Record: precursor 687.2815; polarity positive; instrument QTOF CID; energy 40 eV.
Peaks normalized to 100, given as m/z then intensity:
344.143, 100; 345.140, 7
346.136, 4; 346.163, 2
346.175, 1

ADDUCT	[2M+H]+
FORMULA	C18H21N3O2S
FRAGMENTS	344.143 C18H22N3O2S+
